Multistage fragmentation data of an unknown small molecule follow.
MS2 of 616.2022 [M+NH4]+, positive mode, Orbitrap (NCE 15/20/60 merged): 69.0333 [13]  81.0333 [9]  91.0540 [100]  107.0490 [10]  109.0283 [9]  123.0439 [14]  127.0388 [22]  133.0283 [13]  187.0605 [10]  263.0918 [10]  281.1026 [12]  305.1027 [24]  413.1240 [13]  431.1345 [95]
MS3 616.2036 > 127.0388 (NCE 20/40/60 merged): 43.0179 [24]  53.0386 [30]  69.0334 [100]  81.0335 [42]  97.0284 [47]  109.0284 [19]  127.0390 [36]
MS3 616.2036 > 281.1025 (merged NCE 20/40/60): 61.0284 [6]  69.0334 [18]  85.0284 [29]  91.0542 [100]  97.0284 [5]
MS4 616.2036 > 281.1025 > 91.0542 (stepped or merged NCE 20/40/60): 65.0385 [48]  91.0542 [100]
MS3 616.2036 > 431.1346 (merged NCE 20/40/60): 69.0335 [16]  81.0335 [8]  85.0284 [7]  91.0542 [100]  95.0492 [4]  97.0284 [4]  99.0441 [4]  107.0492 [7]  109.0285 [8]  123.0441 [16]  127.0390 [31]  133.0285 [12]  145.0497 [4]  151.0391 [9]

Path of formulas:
C30H34NO13+ -(C24H27NO10)-> C6H7O3+
C30H34NO13+ -(C16H17NO7)-> C14H17O6+ -(C7H10O6)-> C7H7+
C30H34NO13+ -(C8H11NO4)-> C22H23O9+
FORMULA	C30H30O13
NP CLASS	Shikimates and Phenylpropanoids / Phenylethanoids (C6-C2) / Phenylethanoids
NAME	Jacaglabroside b
SMILES	O(C(=O)CC1(O)C=CC(=O)C=C1)C1OC(COC(=O)CC2(O)C=CC(=O)C=C2)C(O)C(O)C1OC(=O)Cc1ccccc1
